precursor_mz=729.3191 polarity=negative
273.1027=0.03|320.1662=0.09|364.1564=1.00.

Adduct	[2M-H]-
Formula	C22H23NO4
Fragments	364.1564 C22H22NO4-; 320.1662 C21H22NO2-
Rdbe	12
Smiles	O=C(O)C1CCN(C(=O)C2CC2c2ccc(OCc3ccccc3)cc2)C1
Instrument	Bruker timsTOF Pro 2
Collision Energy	40 eV
Ccs	268.3
